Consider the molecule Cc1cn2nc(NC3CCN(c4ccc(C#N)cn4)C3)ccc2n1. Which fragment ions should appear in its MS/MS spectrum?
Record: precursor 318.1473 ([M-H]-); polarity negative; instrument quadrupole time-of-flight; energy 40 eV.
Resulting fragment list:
{"ions": [[93.047, 4, "C5H5N2-"], [103.030, 7, "C6H3N2-"], [105.046, 4, "C6H5N2-"], [116.025, 8, "C6H2N3-"], [118.042, 26, "C6H4N3-"], [120.058, 7, "C6H6N3-"], [130.054, 4, "C8H6N2-"], [131.049, 33, "C7H5N3-"], [132.057, 100, "C7H6N3-"], [142.041, 18, "C8H4N3-"], [143.037, 6, "C7H3N4-"], [147.068, 82, "C7H7N4-"], [172.076, 14, "C9H8N4-"], [186.092, 4, "C10H10N4-"], [187.099, 32, "C10H11N4-"], [290.116, 17, "C15H12N7-"]]}
CCS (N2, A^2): 196.2
